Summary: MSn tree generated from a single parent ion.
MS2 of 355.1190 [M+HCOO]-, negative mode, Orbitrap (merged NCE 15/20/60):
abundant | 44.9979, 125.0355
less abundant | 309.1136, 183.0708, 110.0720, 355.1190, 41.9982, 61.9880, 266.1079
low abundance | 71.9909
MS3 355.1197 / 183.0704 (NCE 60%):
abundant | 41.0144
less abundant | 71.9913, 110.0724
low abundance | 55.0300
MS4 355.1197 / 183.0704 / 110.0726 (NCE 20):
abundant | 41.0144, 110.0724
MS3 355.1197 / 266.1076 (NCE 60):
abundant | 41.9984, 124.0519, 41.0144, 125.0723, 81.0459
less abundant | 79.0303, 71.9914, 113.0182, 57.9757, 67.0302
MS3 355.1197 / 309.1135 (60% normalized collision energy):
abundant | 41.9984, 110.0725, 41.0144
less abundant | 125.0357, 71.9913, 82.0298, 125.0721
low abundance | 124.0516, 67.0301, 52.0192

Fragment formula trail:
C13H19N6O4S-, minus C6H8N2O4 gives C7H11N4S-, minus C2H3NS gives C5H8N3-
C13H19N6O4S-, minus C2H3NO3 gives C11H16N5OS-
C13H19N6O4S-, minus CH2O2 gives C12H17N6O2S-
1. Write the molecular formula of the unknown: C12H18N6O2S
2. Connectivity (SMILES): C1CN(c2nc(C)ns2)CCN1C(=O)C1(NC(N)=O)CC1
